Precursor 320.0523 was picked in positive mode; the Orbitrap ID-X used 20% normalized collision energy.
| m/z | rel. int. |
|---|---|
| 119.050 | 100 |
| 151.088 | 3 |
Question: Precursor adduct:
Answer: [M+H]+
Question: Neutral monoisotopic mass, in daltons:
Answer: 319.0449
Question: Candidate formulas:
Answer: C14H13N3O2S2 (+0.3 ppm), C22H9NS (-1.7 ppm), C11H11F2N3O4S (+3.7 ppm); 40 CHNOPSFCl formulas within 5 ppm
Question: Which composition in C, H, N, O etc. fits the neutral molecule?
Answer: C14H13N3O2S2
Question: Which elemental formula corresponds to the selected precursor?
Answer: C14H14N3O2S2+
Question: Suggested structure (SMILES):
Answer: Cc1cccc(C(=O)NNC(=S)NC(=O)c2cccs2)c1
